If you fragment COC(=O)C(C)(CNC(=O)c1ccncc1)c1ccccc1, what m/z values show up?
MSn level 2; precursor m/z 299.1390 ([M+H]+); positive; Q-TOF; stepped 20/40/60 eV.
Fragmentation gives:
- +++ [above 30% of base peak]: 79.042 299.140
- ++ [5-30%]: 107.037 135.056
- + [below 5%]: 239.118
Collision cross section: 176.1
